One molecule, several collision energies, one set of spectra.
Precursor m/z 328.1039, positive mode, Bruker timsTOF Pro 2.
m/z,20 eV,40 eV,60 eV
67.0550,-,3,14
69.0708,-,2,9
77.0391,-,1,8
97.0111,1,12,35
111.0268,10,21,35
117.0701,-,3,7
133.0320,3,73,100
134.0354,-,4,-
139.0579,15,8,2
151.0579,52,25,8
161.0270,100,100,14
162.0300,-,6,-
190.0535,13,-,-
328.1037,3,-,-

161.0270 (C6H9O3S+) rules the low-energy spectrum, and 133.0320 (C5H9O2S+) rules the high-energy one.
ADDUCT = [M+H]+
FRAGMENTS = 190.0535 C7H12NO3S+; 161.0270 C6H9O3S+; 151.0579 C9H11S+; 139.0579 C8H11S+; 133.0320 C5H9O2S+; 97.0111 C5H5S+; 67.0550 C5H7+
FORMULA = C15H21NO3S2
SMILES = CC1(C)CN(C(=O)CC2CCS(=O)(=O)C2)C1c1cccs1
